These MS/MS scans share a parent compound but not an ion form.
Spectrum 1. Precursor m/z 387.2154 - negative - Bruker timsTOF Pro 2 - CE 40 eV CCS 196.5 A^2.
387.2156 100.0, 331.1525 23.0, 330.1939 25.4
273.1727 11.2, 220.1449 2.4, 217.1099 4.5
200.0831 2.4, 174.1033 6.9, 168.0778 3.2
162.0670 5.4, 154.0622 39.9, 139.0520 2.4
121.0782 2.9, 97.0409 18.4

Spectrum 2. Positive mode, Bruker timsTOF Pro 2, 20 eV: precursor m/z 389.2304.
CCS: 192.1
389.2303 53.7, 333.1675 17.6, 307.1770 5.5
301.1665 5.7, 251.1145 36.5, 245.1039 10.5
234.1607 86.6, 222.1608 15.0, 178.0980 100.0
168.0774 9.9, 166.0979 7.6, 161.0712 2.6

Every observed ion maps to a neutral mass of 388.2227 from 387.2154 as [M-H]-, 388.2231 from 389.2304 as [M+H]+.
1. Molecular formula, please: C19H28N6O3
2. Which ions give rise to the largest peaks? from the [M-H]- precursor, 331.1525 C15H19N6O3-, 330.1939 C17H24N5O2-, 174.1033 C10H12N3-, 154.0622 C6H8N3O2-, 97.0409 C4H5N2O-
3. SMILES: Cn1cc(C2C(CNc3cc(=O)n(C)c(=O)n3C)CC(=O)N2C(C)(C)C)cn1
